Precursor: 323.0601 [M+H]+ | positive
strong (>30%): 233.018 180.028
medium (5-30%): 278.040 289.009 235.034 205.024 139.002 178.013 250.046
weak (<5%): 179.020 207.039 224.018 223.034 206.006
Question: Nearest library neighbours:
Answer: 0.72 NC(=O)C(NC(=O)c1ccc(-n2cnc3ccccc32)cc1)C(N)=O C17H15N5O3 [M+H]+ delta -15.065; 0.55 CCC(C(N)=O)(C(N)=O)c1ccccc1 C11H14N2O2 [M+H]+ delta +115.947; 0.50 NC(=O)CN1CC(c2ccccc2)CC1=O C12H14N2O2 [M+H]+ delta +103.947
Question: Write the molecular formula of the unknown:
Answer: C13H11FN4O3S
Question: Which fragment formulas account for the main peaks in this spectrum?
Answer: 289.009 C13H6FN2O3S+, 278.040 C12H9FN3O2S+, 250.046 C11H9FN3OS+, 235.034 C11H8FN2OS+, 233.018 C11H6FN2OS+, 205.024 C10H6FN2S+, 180.028 C9H7FNS+, 178.013 C9H5FNS+
Question: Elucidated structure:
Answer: NC(=O)C(NC(=O)c1cnc(-c2ccccc2F)s1)C(N)=O
Question: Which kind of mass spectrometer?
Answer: Bruker timsTOF Pro 2
Question: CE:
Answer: 40 eV
Question: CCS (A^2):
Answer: 172.8
